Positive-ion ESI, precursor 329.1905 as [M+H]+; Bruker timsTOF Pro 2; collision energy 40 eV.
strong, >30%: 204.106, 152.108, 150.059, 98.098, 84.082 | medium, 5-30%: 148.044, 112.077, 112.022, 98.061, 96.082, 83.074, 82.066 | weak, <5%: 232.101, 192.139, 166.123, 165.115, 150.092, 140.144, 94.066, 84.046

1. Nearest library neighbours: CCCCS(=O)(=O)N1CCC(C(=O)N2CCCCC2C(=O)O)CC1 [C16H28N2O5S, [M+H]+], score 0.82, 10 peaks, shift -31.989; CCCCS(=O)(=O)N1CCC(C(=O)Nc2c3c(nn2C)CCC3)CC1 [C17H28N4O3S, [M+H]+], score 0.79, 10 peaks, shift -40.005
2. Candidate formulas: C14H22F2N6O (+2.8 ppm), C16H28N2O3S (+3.5 ppm), C14H30FO5P (+5.3 ppm), C11H29ClN6OS (+6.1 ppm), C9H25FN8O2S (+8.2 ppm); 33 CHNOPSFCl formulas within 10 ppm
3. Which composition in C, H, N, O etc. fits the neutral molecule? C16H28N2O3S
4. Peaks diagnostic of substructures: 84.082 = tetrahydropyridinium (piperidine type)
5. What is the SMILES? C=C1CCN(C(=O)C2CCN(S(=O)(=O)CCCC)CC2)CC1
